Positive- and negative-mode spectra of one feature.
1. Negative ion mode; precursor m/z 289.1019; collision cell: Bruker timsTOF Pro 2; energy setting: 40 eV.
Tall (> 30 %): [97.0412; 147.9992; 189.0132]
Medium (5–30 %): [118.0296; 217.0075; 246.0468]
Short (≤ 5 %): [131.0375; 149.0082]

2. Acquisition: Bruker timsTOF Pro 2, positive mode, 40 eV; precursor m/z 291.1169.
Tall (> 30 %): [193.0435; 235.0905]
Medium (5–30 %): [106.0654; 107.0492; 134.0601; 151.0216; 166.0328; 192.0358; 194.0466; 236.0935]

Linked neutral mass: 290.1092 from 289.1019 as [M-H]-, 290.1096 from 291.1169 as [M+H]+
Q: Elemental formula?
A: C15H18N2O2S
Q: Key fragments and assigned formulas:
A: from the [M+H]+ precursor, 235.0905 C12H15N2OS+; 193.0435 C9H9N2OS+; 192.0358 C9H8N2OS+; 107.0492 C7H7O+
Q: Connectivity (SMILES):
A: CCCOc1ccc(-c2csc(NC(=O)CC)n2)cc1
